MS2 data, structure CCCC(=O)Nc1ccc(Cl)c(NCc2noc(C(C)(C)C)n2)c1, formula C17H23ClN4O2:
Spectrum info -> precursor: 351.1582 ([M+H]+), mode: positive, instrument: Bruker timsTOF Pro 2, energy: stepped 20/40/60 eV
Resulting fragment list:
- 92.0501|21 <C6H6N+>
- 93.0577|29
- 119.0610|50 <C7H7N2+>
- 120.0686|61 <C7H8N2+>
- 127.0190|80
- 155.0376|405 <C7H8ClN2+>
- 180.0330|31 <C8H7ClN3+>
- 225.0798|999 <C11H14ClN2O+>
- 281.1172|45 <C13H18ClN4O+>
- 315.1826|21 <C17H23N4O2+>
